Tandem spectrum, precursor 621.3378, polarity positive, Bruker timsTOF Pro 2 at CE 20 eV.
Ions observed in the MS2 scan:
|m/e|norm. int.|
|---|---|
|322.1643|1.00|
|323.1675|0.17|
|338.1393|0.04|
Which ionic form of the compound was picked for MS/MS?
[2M+Na]+
MolecularFormula:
C16H21N5O
